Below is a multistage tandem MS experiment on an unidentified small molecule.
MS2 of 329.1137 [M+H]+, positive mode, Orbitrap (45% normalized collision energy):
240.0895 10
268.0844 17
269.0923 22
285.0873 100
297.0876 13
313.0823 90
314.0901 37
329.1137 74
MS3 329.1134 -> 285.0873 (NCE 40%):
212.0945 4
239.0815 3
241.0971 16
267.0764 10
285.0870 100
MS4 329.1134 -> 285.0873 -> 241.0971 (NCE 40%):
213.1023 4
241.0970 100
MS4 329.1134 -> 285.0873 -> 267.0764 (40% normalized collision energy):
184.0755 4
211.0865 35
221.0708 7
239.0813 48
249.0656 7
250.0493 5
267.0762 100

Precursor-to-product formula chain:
C17H17N2O5+ -(C2H4O)-> C15H13N2O4+ -(CO2)-> C14H13N2O2+
C17H17N2O5+ -(C2H4O)-> C15H13N2O4+ -(H2O)-> C15H11N2O3+
Q: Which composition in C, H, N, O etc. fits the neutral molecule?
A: C17H16N2O5
Q: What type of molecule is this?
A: Organoheterocyclic compounds > Diazanaphthalenes > Naphthyridines
Q: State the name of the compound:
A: 8,9-dimethoxy-2,4-dimethyl-5-oxo-5,6-dihydrobenzo[c][2,7]naphthyridine-1-carboxylic acid
Q: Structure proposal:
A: COc1cc2nc(O)c3c(C)nc(C)c(C(=O)O)c3c2cc1OC
